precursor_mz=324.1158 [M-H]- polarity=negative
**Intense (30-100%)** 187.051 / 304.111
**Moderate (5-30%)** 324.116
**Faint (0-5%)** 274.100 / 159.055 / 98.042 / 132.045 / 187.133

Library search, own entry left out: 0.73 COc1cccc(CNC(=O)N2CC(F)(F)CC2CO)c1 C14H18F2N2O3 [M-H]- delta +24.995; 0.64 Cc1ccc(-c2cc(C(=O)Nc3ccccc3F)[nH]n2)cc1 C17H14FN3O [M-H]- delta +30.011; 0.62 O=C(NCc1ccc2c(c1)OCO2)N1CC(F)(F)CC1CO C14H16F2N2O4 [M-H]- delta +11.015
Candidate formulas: C15H17F2N3O3 (-2.2 ppm), C10H23N5O3S2 (-3.6 ppm), C17H21ClFNO2 (-4.3 ppm), C11H21F2N5S2 (+7.5 ppm); 45 CHNOPSFCl formulas within 10 ppm
Suggest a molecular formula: C15H17F2N3O3
Peak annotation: 304.111 C15H15FN3O3-, 274.100 C14H13FN3O2-, 187.051 C10H7N2O2-, 159.055 C9H7N2O-
Which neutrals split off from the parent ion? FH (hydrogen fluoride) to 304.111
Structure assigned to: N-[(4-cyano-3-methoxyphenyl)methyl]-4,4-difluoro-2-(hydroxymethyl)pyrrolidine-1-carboxamide
SMILES: C(=O)(NCc1ccc(C#N)c(OC)c1)N1CC(F)(F)CC1CO
Instrument: Bruker timsTOF Pro 2
Energy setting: 20 eV
CCS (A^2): 173.7
